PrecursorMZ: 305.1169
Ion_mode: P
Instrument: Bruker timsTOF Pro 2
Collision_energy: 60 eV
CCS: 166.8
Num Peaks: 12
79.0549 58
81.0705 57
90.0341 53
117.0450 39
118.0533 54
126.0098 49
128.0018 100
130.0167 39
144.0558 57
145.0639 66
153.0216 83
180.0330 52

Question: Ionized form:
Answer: [M+H]+
Question: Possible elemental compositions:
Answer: C8H16F4N6S (+1.0 ppm), C15H17ClN4O (+1.8 ppm), C15H19F3OS (-4.1 ppm), C11H23F2O3PS (+7.4 ppm); 53 CHNOPSFCl formulas within 10 ppm
Question: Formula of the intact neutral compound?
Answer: C15H17ClN4O
Question: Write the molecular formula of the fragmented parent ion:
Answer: C15H18ClN4O+
Question: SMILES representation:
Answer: O=C(NCCc1cnc2c(Cl)cnn2c1)C1CC=CCC1
